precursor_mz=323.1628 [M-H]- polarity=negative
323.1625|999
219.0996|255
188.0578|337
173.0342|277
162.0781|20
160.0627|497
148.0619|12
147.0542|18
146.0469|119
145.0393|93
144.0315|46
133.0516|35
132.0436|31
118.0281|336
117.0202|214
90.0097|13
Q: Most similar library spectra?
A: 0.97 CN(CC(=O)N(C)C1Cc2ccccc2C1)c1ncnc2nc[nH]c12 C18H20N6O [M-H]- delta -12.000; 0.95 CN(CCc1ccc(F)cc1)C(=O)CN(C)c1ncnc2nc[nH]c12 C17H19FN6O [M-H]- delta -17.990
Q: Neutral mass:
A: 324.1699
Q: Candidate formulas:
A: C14H29O6P (-0.3 ppm), C17H20N6O (+0.7 ppm), C11H25ClN6O3 (+7.4 ppm), C9H21FN8O4 (+9.6 ppm); 33 CHNOPSFCl formulas within 10 ppm
Q: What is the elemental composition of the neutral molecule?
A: C17H20N6O
Q: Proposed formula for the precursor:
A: C17H19N6O-
Q: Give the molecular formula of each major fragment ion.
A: 219.0996 C9H11N6O-; 188.0578 C8H6N5O-; 173.0342 C7H3N5O-; 160.0627 C7H6N5-; 146.0469 C6H4N5-; 144.0315 C6H2N5-; 133.0516 C6H5N4-; 117.0202 C5HN4-
Q: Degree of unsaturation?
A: 11
Q: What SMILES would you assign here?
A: CN(CCc1ccccc1)C(=O)CN(C)c1ncnc2nc[nH]c12
Q: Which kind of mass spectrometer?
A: Bruker timsTOF Pro 2
Q: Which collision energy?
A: stepped 20/40/60 eV
Q: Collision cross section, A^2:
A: 175.1
